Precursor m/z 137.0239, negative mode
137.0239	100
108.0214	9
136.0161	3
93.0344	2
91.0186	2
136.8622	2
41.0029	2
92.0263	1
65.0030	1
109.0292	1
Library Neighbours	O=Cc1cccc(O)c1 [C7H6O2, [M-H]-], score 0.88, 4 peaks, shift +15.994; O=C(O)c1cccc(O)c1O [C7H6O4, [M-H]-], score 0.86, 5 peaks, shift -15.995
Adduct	[M-H]-
Formula	C7H6O3
Rdbe	5
Class	Carbonyl compounds
Smiles	O=Cc1ccc(O)c(O)c1
Name	3,4-Dihydroxybenzaldehyde
Reported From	Salvia miltiorrhiza, Phellinus linteus and 24 more
Instrument	Orbitrap ID-X, MSn scans merged into one pseudo-MS2
Collision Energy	NCE 20/40/45/60 merged
